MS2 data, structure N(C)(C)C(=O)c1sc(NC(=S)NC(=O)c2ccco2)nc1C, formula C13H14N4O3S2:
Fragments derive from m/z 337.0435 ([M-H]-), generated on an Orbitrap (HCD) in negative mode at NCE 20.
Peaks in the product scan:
337.0455	2
278.0615	8
209.0508	5
190.0448	3
184.0553	100
138.9973	29
111.0023	2
110.0248	51
57.9754	4
41.9982	6
